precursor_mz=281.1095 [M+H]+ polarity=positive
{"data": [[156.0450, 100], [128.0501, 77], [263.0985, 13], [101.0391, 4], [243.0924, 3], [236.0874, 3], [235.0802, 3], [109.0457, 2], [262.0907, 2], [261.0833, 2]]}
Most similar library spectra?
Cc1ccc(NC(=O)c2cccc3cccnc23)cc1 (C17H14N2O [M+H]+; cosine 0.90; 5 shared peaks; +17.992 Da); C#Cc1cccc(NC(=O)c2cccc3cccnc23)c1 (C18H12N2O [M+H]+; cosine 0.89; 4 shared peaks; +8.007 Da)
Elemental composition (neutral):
C17H13FN2O
Give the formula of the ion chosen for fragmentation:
C17H14FN2O+
Structure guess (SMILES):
Cc1cc(F)ccc1NC(=O)c1cccc2cccnc12
Instrument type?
Bruker timsTOF Pro 2
Collision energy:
40 eV
